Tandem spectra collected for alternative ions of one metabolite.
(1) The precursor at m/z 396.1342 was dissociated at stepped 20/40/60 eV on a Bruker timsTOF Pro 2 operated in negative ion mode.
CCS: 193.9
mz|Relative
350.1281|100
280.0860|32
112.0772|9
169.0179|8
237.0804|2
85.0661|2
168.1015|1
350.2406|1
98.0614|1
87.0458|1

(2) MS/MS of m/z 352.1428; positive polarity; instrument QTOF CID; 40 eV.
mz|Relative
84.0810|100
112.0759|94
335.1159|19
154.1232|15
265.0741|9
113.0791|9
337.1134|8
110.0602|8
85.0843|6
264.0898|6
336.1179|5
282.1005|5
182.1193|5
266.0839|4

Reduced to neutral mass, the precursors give 351.1360 from 396.1342 as [M+HCOO]-, 351.1355 from 352.1428 as [M+H]+.
- From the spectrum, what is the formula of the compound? C17H22ClN3O3
- Assign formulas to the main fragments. from the [M+H]+ precursor, 335.1159 C17H20ClN2O3+, 265.0741 C13H14ClN2O2+, 154.1232 C9H16NO+, 112.0759 C6H10NO+, 84.0810 C5H10N+
- Proposed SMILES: CC(C)C(=O)N1CCCC(C(=O)Nc2ccc(Cl)c(C(N)=O)c2)C1
